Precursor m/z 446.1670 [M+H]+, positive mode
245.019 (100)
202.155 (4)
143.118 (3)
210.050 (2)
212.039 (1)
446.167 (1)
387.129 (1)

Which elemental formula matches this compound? C23H28ClN3O2S
Which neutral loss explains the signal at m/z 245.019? C9H19N3O2
Candidate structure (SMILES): C1c2cc(Cl)ccc2Sc2ccccc2C1OCCN1CCN(CCC(N)=O)CC1
Which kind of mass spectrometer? Orbitrap ID-X
Collision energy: NCE 30
